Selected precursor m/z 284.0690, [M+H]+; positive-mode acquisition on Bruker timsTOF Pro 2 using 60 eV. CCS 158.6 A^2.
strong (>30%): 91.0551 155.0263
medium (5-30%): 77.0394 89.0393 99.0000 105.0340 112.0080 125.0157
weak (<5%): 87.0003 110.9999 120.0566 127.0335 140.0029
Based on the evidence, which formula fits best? C13H14ClNO4
SMILES: COc1ccc(CC(=O)NC2(C(=O)O)CC2)c(Cl)c1
